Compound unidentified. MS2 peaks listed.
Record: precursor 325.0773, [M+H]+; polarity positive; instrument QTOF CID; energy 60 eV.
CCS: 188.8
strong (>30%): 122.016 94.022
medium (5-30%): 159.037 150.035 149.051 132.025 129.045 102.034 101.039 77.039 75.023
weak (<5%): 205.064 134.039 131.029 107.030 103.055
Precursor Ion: C13H14FN4O3S+
Fragments: 107.030 C7H4F+, 94.022 C6H3F+, 77.039 C6H5+, 75.023 C6H3+
Diagnostic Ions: 77.039 = phenyl
Formula: C13H13FN4O3S
Groups: amide; sulfonamide; benzene ring; pyrazole; aryl fluoride
Smiles: O=C(Nc1cn[nH]c1)c1ccc(F)c(S(=O)(=O)NC2CC2)c1
